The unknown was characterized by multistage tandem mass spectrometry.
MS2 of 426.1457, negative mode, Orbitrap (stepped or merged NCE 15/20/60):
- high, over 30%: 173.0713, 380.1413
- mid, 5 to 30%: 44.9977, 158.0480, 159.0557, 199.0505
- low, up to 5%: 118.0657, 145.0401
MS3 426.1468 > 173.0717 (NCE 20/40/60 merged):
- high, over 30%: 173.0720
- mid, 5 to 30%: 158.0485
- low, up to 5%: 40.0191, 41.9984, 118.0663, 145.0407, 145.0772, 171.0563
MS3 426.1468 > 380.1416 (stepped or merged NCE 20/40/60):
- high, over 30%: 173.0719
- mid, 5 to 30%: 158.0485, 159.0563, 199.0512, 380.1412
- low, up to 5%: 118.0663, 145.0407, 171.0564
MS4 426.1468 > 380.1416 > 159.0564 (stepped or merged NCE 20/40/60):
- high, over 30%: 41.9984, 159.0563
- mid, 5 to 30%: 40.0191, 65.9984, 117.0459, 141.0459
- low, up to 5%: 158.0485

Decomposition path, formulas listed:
C22H21FN3O5- -(C12H12FNO4)-> C10H9N2O-
C22H21FN3O5- -(CH2O2)-> C21H19FN3O3- -(C12H12FNO2)-> C9H7N2O-
What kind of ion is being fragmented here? [M+HCOO]-
Formula: C21H20FN3O3
Q: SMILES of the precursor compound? COc1cc2c(cc1F)CCC2NC(=O)Cn1c(C)nc2ccccc2c1=O
